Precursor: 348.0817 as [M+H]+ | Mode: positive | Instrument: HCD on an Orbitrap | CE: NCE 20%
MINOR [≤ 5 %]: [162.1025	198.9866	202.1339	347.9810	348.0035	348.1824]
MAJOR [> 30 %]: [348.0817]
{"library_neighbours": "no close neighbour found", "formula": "C15H18BrN5", "smiles": "Brc1cnn(CC2CN(c3ncnc4c3CCCC4)C2)c1"}
